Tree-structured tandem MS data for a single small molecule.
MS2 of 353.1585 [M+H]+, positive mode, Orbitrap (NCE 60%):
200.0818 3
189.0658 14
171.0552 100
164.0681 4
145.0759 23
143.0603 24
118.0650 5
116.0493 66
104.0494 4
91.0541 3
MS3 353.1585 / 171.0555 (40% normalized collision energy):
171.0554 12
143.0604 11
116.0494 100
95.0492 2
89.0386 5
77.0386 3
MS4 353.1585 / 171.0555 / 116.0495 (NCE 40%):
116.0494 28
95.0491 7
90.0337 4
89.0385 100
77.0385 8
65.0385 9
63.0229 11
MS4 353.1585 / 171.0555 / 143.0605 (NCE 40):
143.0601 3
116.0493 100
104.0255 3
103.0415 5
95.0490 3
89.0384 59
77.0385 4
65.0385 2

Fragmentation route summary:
C17H20F3N4O+, minus C7H13F3N2 gives C10H7N2O+, minus C2HNO gives C8H6N+
C17H20F3N4O+, minus C7H13F3N2 gives C10H7N2O+, minus CO gives C9H7N2+
{"formula": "C17H19F3N4O", "smiles": "C1C(CNC(=O)c2cncn2-c2ccccc2)CCN1CC(F)(F)F"}
